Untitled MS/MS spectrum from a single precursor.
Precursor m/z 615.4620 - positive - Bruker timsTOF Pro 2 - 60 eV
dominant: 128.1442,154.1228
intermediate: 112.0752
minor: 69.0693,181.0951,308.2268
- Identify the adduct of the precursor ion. [2M+H]+
- Molecule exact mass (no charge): 307.2260
- Which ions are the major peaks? 154.1228 C9H16NO+, 128.1442 C8H18N+, 112.0752 C6H10NO+
- From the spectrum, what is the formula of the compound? C17H29N3O2
- What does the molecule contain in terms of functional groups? urea
- Canonical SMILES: Cc1noc(C)c1CCCNC(=O)N1CCC(C)CC(C)C1
